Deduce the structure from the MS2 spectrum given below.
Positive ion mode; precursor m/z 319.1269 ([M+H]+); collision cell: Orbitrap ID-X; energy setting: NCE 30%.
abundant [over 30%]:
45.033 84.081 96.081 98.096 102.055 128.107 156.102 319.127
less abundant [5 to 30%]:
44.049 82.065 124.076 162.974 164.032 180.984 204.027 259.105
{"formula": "C14H17F3N2O3", "groups": "amide, methoxy, pyridine, pyrrolidine, trifluoromethyl", "smiles": "COCC(=O)N1CCC(COc2cccc(C(F)(F)F)n2)C1"}
